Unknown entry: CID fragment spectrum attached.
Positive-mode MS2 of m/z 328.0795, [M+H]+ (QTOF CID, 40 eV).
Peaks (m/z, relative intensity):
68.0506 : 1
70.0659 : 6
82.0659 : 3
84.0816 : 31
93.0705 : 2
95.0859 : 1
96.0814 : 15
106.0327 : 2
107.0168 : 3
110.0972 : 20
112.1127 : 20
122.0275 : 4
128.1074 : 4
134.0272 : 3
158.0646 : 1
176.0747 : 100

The [M+H]+ assignment implies a neutral mass of 328.0795 - 1.0073 = 327.0722 Da.
75 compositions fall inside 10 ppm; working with C13H17N3O3S2 (+3.3 ppm; RDBE 7).
Formulas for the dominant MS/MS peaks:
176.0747 C7H14NO2S+, loss of C6H4N2OS
122.0275 C3H8NO2S+, loss of C10H10N2OS
112.1127 C7H14N+, loss of C6H4N2O3S2
110.0972 C7H12N+, loss of C6H6N2O3S2
96.0814 C6H10N+, loss of C7H8N2O3S2
84.0816 C5H10N+, loss of C8H8N2O3S2
70.0659 C4H8N+, loss of C9H10N2O3S2
With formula C13H17N3O3S2, the structure that explains the spectrum is CC(C)C(c1nc(-c2cccs2)no1)N1CCCS1(=O)=O.
